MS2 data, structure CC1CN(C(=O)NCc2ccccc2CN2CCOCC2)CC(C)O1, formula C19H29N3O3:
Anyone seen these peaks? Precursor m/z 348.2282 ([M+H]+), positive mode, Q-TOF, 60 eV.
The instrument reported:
# s, over 30%
84.045,91.055,105.071,118.066,119.050,146.061
# m, 5 to 30%
77.038,79.054,103.055,117.058,128.050
# w, up to 5%
86.060
Collision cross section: 185.3
